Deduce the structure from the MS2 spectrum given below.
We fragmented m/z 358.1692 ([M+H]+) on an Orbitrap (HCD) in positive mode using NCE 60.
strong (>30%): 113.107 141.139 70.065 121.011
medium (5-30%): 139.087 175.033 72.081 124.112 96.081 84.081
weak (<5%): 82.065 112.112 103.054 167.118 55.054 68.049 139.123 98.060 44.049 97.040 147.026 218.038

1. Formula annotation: C18H23N5OS
2. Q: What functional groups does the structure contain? tertiary amine; urea; benzene ring; pyrrolidine
3. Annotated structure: O=C(NCc1nnc(-c2ccccc2)s1)N1CCC(N2CCCC2)C1
